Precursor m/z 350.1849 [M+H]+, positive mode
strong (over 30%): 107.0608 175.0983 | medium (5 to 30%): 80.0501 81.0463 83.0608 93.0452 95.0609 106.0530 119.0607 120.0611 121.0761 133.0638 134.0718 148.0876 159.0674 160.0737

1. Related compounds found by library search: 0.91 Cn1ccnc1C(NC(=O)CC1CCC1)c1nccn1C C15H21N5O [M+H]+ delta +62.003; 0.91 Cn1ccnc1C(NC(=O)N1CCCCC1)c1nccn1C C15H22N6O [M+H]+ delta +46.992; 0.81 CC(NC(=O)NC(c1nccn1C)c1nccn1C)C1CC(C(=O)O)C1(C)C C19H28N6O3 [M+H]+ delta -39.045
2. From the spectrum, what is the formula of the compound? C17H19N9
3. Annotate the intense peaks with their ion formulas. 175.0983 C9H11N4+; 160.0737 C8H8N4+; 93.0452 C5H5N2+
4. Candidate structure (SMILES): Cn1ccnc1C(Nc1ncnc2c1ncn2C1CC1)c1nccn1C
5. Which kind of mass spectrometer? Bruker timsTOF Pro 2
6. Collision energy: 60 eV
7. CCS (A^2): 185.5
